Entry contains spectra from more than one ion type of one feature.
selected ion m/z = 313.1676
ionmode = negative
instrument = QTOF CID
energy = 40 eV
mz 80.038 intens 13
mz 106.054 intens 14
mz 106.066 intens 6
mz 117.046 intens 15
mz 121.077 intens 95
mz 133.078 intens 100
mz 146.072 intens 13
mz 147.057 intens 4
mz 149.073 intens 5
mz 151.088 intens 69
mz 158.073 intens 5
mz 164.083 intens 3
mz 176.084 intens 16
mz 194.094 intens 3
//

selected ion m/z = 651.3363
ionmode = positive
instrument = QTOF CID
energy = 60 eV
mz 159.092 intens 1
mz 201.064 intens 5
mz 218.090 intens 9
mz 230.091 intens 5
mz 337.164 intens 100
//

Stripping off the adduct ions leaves 314.1749 from 313.1676 as [M-H]-; 314.1735 from 651.3363 as [2M+Na]+.
- Formula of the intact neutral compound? C17H22N4O2
- Formula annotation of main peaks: from the [2M+Na]+ precursor, 337.164 C17H22N4NaO2+, 218.090 C9H13N3NaO2+, 201.064 C9H10N2NaO2+
- SMILES: Cc1cccnc1CCNC(=O)C1CCCOC1c1ncc[nH]1
